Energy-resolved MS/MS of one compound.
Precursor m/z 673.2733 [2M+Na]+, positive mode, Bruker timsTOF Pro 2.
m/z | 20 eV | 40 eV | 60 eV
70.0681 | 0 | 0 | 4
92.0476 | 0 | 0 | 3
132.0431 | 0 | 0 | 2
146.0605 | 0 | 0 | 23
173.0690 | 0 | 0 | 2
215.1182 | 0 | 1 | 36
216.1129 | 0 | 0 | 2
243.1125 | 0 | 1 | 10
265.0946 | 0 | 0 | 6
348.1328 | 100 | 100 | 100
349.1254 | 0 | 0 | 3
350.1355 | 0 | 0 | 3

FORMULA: C18H19N3O3
NAME: 2-(4-{2-[2-(5-methyl-1,2-oxazol-3-yl)pyrrolidin-1-yl]-2-oxoethoxy}phenyl)acetonitrile
SMILES: Cc1cc(C2CCCN2C(=O)COc2ccc(CC#N)cc2)no1
